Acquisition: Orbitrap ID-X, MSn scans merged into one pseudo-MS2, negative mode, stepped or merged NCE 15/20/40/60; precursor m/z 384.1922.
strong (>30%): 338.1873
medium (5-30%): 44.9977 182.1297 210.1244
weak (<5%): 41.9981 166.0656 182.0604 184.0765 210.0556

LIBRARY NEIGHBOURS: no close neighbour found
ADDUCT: [M+HCOO]-
CANDIDATE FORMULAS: C15H25F4N3O (+1.8 ppm), C20H25N3O2 (-2.0 ppm), C14H30ClN3O4 (+4.5 ppm); 15 CHNOPSFCl formulas within 5 ppm
FORMULA: C20H25N3O2
FRAGMENTS: 338.1873 C20H24N3O2-; 210.1244 C10H16N3O2-; 184.0765 C12H10NO-; 182.1297 C9H16N3O-; 41.9981 CNO-
SMILES: C(NC(=O)CNC(=O)c1ccc2ccccc2c1)C1CCN(C)CC1
